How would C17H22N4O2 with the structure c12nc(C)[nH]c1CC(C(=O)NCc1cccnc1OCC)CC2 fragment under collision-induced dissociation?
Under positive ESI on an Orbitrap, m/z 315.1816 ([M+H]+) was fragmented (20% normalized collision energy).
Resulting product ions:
135.092 (27, C8H11N2+), 136.076 (126, C8H10NO+), 163.087 (21, C9H11N2O+), 287.151 (20, C15H19N4O2+), 315.182 (999, C17H23N4O2+)
